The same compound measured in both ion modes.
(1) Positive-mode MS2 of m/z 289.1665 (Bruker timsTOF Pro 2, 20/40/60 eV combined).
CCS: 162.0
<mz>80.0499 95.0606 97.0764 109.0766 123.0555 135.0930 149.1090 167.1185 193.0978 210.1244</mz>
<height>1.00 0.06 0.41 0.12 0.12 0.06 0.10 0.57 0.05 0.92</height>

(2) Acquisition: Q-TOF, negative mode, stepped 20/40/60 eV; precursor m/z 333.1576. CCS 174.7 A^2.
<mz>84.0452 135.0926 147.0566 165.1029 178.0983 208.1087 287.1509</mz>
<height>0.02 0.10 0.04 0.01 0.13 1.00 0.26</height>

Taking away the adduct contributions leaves 288.1592 from 289.1665 as [M+H]+, 288.1594 from 333.1576 as [M+HCOO]-.
formula: C15H20N4O2
fragments: from the [M+HCOO]- precursor, 287.1509 C15H19N4O2-, 208.1087 C10H14N3O2-, 178.0983 C9H12N3O-, 147.0566 C8H7N2O-, 135.0926 C8H11N2-
smiles: Cc1c(C2OCCC2C(=O)NCc2ccc[nH]2)cnn1C
